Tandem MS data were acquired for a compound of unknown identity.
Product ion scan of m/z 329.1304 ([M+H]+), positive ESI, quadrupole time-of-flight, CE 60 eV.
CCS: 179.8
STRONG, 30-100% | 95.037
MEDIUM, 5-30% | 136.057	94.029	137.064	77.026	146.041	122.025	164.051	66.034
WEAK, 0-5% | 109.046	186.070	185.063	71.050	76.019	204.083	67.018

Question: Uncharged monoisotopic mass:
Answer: 328.1223
Question: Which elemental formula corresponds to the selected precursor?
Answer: C18H18FN2O3+
Question: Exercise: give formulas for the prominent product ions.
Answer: 146.041 C9H5FN+, 137.064 C8H8FN+, 136.057 C8H7FN+, 94.029 C5H4NO+, 77.026 C5H3N+
Question: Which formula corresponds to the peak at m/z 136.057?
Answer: C8H7FN+
Question: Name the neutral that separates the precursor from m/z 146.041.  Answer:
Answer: C9H13NO3
Question: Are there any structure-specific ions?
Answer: 109.046 = fluorobenzyl
Question: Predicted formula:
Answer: C18H17FN2O3
Question: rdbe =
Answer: 11
Question: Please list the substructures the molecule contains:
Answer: amide, benzene ring, pyridine, aryl fluoride
Question: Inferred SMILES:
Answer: O=C(c1ccnc(OC2CCOC2)c1)N1CCc2c(F)cccc21
Question: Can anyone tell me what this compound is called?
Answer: 4-fluoro-1-[2-(oxolan-3-yloxy)pyridine-4-carbonyl]-2,3-dihydro-1H-indole
